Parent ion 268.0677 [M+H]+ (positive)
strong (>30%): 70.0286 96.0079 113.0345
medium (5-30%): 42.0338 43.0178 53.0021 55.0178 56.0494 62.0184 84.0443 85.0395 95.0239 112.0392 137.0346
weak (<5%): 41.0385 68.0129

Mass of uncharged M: 267.0604
Formulas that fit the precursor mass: C9H9N5O5 (+0.2 ppm), C7H11F2N5O2S (+1.0 ppm), C5H13F3N3O4P (+3.2 ppm); 14 CHNOPSFCl formulas within 5 ppm
Molecular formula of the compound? C9H9N5O5
Major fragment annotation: 113.0345 C4H5N2O2+; 96.0079 C4H2NO2+; 43.0178 C2H3O+
RDB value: 8
Can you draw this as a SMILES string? [N-]=[N+]=NC1(CO)OC2C(Oc3nc(=O)ccn32)C1O
Instrument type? Orbitrap ID-X
Which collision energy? NCE 60
